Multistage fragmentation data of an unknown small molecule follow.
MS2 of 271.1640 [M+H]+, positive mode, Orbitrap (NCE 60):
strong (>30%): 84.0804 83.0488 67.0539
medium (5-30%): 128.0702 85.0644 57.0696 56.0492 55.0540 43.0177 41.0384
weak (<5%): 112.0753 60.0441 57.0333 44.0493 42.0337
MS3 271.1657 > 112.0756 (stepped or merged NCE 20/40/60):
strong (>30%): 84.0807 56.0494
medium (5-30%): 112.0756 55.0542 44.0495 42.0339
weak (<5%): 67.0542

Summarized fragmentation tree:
C13H23N2O4+ -(C7H13NO3)-> C6H10NO+
- Molecular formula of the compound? C13H22N2O4
- Structure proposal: CN(C(=O)N1CCCC(C(=O)O)C1)C1CCOCC1
